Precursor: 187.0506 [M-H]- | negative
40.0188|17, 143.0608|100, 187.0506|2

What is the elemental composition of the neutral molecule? C10H8N2O2. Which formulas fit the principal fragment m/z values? 143.0608 C9H7N2-. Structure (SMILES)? c1ccc(-c2cc(C(=O)O)[nH]n2)cc1. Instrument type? Orbitrap ID-X. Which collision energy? NCE 20%.
